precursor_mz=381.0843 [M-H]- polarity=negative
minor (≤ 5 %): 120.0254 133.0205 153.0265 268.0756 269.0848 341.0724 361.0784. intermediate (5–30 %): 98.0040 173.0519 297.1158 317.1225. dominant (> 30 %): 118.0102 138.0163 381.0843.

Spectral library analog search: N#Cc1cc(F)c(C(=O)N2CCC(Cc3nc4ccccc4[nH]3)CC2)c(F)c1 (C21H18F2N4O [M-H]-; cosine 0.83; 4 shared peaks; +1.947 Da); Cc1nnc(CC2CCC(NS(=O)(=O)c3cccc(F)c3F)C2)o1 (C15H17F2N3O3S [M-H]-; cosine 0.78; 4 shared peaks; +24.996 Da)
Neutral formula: C16H16F2N4O3S
Precursor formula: C16H15F2N4O3S-
Candidate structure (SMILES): O1CCC(NS(=O)(=O)c2c(F)cc(C#N)cc2F)C1c1cnn(CC)c1
MS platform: Bruker timsTOF Pro 2
Collision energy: 20/40/60 eV combined
Collision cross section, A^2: 181.5
